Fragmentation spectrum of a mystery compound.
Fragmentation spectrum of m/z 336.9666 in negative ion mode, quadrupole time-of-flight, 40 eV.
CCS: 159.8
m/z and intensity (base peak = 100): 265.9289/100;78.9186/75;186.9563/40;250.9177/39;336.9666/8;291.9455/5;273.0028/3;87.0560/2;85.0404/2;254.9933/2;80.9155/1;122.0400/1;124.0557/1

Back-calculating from [M-H]-, 336.9666 + 1.0073 yields a neutral mass of 337.9739 Da.
The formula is C10H12BrFN2O3S (+0.8 ppm, RDBE 5).
Candidate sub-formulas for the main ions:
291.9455 C9H8BrFNO2S-, loss of formamide (or NH3 + CO) (CH3NO)
265.9289 C7H6BrFNO2S-, loss of C3H5NO
186.9563 C7H5BrF-, loss of C3H6N2O3S
78.9186 Br-, loss of C10H11FN2O3S; bromide
Portions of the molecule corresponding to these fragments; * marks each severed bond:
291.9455 *C(C)NS(=O)(=O)c1cc(Br)c(F)cc1C
265.9289 *NS(=O)(=O)c1cc(Br)c(F)cc1C
186.9563 *c1cc(Br)c(F)cc1C
Identified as (2S)-2-(5-bromo-4-fluoro-2-methylbenzenesulfonamido)propanamide (C10H12BrFN2O3S); SMILES: Cc1cc(F)c(Br)cc1S(=O)(=O)NC(C)C(N)=O
